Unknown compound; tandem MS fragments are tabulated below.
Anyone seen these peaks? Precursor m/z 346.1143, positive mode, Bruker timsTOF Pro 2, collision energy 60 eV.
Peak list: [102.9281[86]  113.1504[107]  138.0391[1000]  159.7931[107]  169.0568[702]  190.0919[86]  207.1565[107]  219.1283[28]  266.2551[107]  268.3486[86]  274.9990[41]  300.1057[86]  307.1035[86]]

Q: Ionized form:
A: [M+H]+
Q: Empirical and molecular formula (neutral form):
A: C15H23NO4S2
Q: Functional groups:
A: sulfonamide, morpholine, thiophene
Q: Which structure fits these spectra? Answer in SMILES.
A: O=S(=O)(CCC1CCOCC1)N1CCOC(c2cccs2)C1
